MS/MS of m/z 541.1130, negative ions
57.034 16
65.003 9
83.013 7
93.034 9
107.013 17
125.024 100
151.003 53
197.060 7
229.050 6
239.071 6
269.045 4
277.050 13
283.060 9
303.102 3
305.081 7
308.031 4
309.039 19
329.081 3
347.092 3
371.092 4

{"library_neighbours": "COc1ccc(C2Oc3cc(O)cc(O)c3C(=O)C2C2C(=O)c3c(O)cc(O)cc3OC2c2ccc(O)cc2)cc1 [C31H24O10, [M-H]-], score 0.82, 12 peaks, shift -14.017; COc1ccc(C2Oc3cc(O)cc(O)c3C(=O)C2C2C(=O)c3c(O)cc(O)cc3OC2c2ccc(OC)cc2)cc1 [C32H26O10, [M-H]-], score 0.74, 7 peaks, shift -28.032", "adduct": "[M-H]-", "neutral_mass": "542.1213", "formula": "C30H22O10", "precursor_ion": "C30H21O10-", "fragments": "309.039 C17H9O6-, 283.060 C16H11O5-, 277.050 C17H9O4-, 151.003 C7H3O4-, 125.024 C6H5O3-, 107.013 C6H3O2-, 65.003 C4HO-, 57.034 C3H5O-", "class": "Biflavonoids and polyflavonoids", "np_class": "Shikimates and Phenylpropanoids; Flavonoids; Flavanones", "smiles": "O=C1c2c(O)cc(O)cc2OC(c2ccc(O)cc2)C1C1C(=O)c2c(O)cc(O)cc2OC1c1ccc(O)cc1", "reported_from": "Stellera chamaejasme, Wikstroemia sikokiana, Diphysa robinioides and others", "instrument": "Orbitrap ID-X", "collision_energy": "60% (normalized)"}
